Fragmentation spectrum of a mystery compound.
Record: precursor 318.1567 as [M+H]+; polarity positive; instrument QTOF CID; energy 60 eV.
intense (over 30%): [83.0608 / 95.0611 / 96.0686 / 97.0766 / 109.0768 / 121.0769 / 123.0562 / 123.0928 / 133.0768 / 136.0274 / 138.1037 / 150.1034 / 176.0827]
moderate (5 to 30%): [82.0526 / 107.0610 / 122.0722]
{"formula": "C15H19N5O3", "smiles": "COc1ncccc1NC(=O)NC1CCOC1c1nccn1C"}
